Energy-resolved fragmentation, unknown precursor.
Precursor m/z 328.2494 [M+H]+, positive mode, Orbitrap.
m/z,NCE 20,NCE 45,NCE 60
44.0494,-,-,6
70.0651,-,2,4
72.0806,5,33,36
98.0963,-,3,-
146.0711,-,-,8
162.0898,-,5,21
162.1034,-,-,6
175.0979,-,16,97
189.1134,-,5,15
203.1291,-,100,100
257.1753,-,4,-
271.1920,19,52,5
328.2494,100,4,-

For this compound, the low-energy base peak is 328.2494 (C19H30N5+) and the high-energy base peak is 203.1291 (C11H15N4+).
Molecular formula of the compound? C19H29N5. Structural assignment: N1(C)CCCN(c2ncnc3c2c(C)c(C)n3C2CCCC2)CC1.
